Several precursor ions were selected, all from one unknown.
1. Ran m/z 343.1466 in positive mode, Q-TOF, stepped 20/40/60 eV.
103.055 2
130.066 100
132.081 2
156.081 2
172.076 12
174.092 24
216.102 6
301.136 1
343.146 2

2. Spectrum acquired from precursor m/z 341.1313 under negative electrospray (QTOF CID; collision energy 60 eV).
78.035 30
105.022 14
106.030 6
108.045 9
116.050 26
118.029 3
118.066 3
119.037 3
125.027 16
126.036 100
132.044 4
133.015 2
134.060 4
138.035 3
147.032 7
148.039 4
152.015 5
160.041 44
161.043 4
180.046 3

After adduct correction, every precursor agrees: 342.1393 from 343.1466 as [M+H]+, 342.1386 from 341.1313 as [M-H]-.
FORMULA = C19H19FN2O3
FRAGMENTS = from the [M+H]+ precursor, 216.102 C13H14NO2+; 174.092 C11H12NO+
SMILES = CC(=O)N1CC(CCC(=O)Nc2cccc(O)c2F)c2ccccc21
